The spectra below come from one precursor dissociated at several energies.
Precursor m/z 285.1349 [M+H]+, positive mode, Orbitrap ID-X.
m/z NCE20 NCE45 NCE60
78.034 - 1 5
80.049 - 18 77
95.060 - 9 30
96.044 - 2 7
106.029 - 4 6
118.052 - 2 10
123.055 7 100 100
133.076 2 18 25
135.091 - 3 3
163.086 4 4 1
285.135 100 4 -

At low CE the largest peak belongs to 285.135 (C15H17N4O2+); by high CE, 123.055 (C6H7N2O+) is largest.
1. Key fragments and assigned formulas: 133.076 C8H9N2+, 123.055 C6H7N2O+, 118.052 C7H6N2+, 95.060 C5H7N2+, 80.049 C5H6N+
2. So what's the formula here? C15H16N4O2
3. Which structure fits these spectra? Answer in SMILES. O=C(NC1(c2ncccn2)CCOCC1)c1ccncc1
